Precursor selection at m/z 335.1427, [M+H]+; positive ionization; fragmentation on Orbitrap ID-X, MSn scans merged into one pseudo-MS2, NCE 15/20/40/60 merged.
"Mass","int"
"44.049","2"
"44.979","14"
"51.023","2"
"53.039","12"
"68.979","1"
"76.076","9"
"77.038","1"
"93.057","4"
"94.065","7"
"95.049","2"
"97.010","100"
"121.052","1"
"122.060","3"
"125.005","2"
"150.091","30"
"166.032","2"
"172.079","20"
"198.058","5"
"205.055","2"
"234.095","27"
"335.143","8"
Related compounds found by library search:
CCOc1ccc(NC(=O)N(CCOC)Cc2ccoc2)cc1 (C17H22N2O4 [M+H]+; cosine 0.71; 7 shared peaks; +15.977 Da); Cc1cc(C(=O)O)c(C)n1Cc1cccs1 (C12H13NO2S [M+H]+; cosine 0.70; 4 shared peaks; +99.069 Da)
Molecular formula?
C17H22N2O3S
What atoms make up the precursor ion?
C17H23N2O3S+
Top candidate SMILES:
CCOc1ccccc1NC(=O)N(CCOC)Cc1ccsc1
